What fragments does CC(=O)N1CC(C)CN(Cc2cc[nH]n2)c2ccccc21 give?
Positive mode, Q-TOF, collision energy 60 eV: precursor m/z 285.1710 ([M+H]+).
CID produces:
Product m/z: 163.123 133.076 132.070 130.066 121.077 119.061 108.069 107.061 94.066 81.046 77.039
abundance: 7 6 6 8 51 100 7 9 30 15 7
Ion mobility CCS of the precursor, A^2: 163.5
